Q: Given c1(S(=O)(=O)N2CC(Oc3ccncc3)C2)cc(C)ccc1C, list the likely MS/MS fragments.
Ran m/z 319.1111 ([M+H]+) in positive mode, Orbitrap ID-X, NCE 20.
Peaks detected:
105.070[0.074]
123.080[0.297]
133.076[0.151]
169.032[0.739]
180.984[0.051]
224.074[1.000]
264.069[0.223]
319.111[0.354]
